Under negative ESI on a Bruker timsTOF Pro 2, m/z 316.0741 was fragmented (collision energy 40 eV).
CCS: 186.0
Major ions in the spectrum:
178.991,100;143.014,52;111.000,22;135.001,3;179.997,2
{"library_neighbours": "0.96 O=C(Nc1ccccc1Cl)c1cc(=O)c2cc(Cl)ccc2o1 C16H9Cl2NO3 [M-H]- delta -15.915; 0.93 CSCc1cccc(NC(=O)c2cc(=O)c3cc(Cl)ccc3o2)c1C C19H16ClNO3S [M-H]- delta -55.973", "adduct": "[M-H]-", "formula": "C17H16ClNO3", "precursor_ion": "C17H15ClNO3-", "fragments": "178.991 C9H4ClO2-, 143.014 C9H3O2-, 135.001 C8H4Cl-", "name": "6-chloro-N-(dicyclopropylmethyl)-4-oxo-4H-chromene-2-carboxamide", "smiles": "O=C(NC(C1CC1)C1CC1)c1cc(=O)c2cc(Cl)ccc2o1"}
